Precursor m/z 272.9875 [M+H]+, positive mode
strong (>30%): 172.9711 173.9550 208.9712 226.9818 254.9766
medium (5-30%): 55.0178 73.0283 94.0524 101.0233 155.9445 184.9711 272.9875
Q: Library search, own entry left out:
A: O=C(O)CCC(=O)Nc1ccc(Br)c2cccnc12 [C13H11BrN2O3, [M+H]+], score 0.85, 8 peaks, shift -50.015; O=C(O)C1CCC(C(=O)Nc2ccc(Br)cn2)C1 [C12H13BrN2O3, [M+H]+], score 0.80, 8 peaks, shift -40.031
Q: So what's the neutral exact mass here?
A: 271.9797
Q: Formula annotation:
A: C9H9BrN2O3
Q: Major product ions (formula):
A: 254.9766 C9H8BrN2O2+; 226.9818 C8H8BrN2O+; 208.9712 C8H6BrN2+; 172.9711 C5H6BrN2+; 101.0233 C4H5O3+
Q: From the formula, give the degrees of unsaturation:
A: 6
Q: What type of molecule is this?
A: Organonitrogen compounds / N-arylamides
Q: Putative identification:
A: Bikinin
Q: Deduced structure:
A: C(=O)(O)CCC(=O)Nc1ccc(Br)cn1
Q: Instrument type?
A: Orbitrap ID-X
Q: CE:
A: NCE 20/30/60 merged
